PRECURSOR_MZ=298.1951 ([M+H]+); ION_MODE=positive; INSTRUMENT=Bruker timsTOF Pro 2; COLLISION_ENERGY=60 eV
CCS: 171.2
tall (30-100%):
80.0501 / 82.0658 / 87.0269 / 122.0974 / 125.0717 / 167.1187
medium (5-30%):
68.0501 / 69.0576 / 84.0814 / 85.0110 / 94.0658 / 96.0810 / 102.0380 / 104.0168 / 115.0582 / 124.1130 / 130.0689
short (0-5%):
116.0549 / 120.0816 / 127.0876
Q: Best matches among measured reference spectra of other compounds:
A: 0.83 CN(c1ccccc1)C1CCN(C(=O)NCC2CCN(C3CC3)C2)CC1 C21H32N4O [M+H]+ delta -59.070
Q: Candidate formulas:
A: C15H27N3OS (+1.1 ppm), C10H22F3N7 (-3.5 ppm), C20H24FN (-4.9 ppm), C17H25F2NO (-8.7 ppm); 13 CHNOPSFCl formulas within 10 ppm
Q: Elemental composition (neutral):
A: C15H27N3OS
Q: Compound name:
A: N-[(1-cyclopropylpyrrolidin-3-yl)methyl]-2,2-dimethylthiomorpholine-4-carboxamide
Q: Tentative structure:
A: CC1(C)CN(C(=O)NCC2CCN(C3CC3)C2)CCS1
